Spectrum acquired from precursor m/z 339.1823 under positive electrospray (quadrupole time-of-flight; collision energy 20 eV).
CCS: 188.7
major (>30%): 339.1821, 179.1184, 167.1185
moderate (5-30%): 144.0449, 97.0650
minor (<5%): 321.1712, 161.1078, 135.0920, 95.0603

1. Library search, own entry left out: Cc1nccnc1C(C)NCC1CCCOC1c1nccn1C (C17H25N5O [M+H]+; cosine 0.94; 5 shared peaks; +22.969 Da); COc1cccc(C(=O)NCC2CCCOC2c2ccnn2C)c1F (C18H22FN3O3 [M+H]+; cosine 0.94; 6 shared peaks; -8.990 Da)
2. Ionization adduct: [M+H]+
3. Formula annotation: C19H22N4O2
4. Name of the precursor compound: 4-cyano-2-methyl-N-{[(2R,3S)-2-(1-methyl-1H-pyrazol-5-yl)oxan-3-yl]methyl}benzamide
5. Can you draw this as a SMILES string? c1cc(C2OCCCC2CNC(=O)c2ccc(C#N)cc2C)n(C)n1
